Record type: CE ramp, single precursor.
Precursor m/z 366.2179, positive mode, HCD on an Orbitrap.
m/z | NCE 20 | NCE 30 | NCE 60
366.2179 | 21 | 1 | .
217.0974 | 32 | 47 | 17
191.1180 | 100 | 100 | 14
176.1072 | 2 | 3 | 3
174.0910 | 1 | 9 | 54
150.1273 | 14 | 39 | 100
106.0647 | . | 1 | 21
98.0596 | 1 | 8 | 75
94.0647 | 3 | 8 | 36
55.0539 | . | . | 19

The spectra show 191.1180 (C11H15N2O+) as the strongest signal at low energy, with 150.1273 (C10H16N+) taking its place at high energy.
- Note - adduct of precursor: [M+H]+
- Provide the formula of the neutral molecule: C22H27N3O2
- Structure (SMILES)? CC(C)(C)c1ccc(NC(=O)NCC2CC(=O)N(c3ccccc3)C2)cc1
